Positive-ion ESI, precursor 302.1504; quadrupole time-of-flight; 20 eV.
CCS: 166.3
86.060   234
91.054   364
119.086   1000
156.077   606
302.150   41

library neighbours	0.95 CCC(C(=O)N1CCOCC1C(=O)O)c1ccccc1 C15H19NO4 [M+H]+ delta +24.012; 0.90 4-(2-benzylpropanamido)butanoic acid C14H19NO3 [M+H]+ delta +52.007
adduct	[M+H]+
formula	C16H19N3O3
diagnostic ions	91.054 = benzyl/tropylium
smiles	CCC(C(=O)N1CCOCC1c1ncon1)c1ccccc1
